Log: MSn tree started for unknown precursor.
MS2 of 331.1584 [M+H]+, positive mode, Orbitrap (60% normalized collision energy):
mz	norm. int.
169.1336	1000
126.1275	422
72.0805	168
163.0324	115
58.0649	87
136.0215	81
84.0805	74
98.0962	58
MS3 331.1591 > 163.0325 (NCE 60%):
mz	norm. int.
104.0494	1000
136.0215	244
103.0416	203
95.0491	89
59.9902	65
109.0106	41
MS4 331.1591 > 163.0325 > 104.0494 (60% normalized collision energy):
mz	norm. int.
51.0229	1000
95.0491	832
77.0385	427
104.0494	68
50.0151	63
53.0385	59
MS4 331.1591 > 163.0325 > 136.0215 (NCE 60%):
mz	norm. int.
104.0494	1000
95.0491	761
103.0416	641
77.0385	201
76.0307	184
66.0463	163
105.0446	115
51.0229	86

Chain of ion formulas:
C17H23N4OS+ -(C9H16N2O)-> C8H7N2S+ -(CHNS)-> C7H6N+
C17H23N4OS+ -(C9H16N2O)-> C8H7N2S+ -(CHN)-> C7H6NS+
{"formula": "C17H22N4OS", "smiles": "CCN1CCC(CNC(=O)c2nc(-c3ccccc3)ns2)CC1"}
